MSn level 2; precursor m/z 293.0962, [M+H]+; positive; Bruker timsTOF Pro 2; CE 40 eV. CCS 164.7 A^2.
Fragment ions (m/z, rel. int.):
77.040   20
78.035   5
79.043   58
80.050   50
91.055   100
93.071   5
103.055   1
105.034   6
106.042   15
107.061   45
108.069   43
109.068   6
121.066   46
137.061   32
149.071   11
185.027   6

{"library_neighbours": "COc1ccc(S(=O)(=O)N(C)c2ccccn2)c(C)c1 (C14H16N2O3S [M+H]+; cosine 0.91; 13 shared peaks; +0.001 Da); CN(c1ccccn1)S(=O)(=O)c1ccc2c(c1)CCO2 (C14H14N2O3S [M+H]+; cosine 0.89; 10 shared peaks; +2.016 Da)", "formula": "C14H16N2O3S", "precursor_ion": "C14H17N2O3S+", "diagnostic_ions": "77.040 = phenyl", "smiles": "O(C)c1ccc(S(=O)(=O)N(C)c2ccccn2)cc1C"}
